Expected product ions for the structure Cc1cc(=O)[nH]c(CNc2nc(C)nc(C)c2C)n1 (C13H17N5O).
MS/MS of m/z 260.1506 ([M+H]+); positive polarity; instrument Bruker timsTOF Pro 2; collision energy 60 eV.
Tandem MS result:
80.0501 16
84.0453 11
95.0610 20
109.0769 49
121.0767 12
148.0882 37
150.1037 100
187.0749 15
CCS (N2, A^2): 162.7
